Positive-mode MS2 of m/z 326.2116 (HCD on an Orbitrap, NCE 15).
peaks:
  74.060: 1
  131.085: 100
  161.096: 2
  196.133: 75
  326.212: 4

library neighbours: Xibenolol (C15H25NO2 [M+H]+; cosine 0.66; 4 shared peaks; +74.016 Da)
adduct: [M+H]+
neutral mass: 325.2042
formula: C21H27NO2
class: Tetralins
smiles: CCc1ccccc1OCC(O)CNC1CCCc2ccccc21
